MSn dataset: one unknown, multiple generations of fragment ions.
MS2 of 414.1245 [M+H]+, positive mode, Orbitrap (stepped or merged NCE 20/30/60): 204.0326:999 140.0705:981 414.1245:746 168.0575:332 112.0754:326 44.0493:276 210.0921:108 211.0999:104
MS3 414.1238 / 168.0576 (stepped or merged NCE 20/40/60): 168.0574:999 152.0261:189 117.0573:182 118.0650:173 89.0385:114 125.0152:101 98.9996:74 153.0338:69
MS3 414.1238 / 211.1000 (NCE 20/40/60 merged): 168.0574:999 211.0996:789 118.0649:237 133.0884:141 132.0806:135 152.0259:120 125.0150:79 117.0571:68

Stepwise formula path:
C18H25ClN3O4S+, minus C9H14N2O4S gives C9H11ClN+
1. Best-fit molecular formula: C18H24ClN3O4S
2. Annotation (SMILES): Cc1ccc(Cl)cc1N1CCN(S(=O)(=O)CCN2C(=O)CCCC2=O)CC1
